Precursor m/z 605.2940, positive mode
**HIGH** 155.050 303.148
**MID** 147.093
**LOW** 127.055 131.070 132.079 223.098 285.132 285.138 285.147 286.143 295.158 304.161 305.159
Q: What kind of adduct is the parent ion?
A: [2M+H]+
Q: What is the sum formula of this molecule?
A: C20H18N2O
Q: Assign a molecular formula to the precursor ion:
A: C40H37N4O2+
Q: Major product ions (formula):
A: 303.148 C20H19N2O+, 155.050 C11H7O+, 147.093 C9H11N2+
Q: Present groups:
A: amide; benzene ring; pyridine; pyrrolidine
Q: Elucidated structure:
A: O=C(c1ccc2ccccc2c1)N1CCCC1c1cccnc1
Q: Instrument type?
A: Bruker timsTOF Pro 2
Q: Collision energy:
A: 60 eV
Q: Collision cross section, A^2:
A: 240.2
